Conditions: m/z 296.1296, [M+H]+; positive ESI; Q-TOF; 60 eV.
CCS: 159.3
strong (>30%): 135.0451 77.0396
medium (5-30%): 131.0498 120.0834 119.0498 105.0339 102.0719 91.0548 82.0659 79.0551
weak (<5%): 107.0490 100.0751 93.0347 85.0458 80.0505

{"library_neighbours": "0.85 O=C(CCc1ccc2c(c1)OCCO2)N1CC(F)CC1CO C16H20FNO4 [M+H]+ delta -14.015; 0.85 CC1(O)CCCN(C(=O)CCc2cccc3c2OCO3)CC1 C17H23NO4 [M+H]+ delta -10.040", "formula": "C15H18FNO4", "fragments": "131.0498 C6H8FO2+; 120.0834 C5H11FNO+; 105.0339 C7H5O+; 102.0719 C5H9FN+; 91.0548 C4H8FO+; 82.0659 C5H8N+", "smiles": "O=C(CCc1cccc2c1OCO2)N1CC(F)CC1CO", "name": "3-(1,3-dioxaindan-4-yl)-1-[(2S,4S)-4-fluoro-2-(hydroxymethyl)pyrrolidin-1-yl]propan-1-one"}
